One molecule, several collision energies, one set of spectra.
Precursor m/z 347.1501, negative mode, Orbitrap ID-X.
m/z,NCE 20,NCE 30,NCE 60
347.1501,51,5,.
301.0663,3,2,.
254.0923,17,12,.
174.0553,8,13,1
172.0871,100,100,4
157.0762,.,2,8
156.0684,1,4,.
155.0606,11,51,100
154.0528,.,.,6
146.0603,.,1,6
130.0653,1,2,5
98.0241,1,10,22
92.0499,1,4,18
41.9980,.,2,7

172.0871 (C10H10N3-) dominates at low energy and 155.0606 (C10H7N2-) at high energy.
Ion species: [M-H]-
Product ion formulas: 254.0923 C14H12N3O2-; 174.0553 C10H8NO2-; 172.0871 C10H10N3-; 155.0606 C10H7N2-; 98.0241 C4H4NO2-; 92.0499 C6H6N-
Top-ranked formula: C20H20N4O2
SMILES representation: Cc1[nH]c2ccccc2c1C=NNC(=O)CCC(=O)Nc1ccccc1
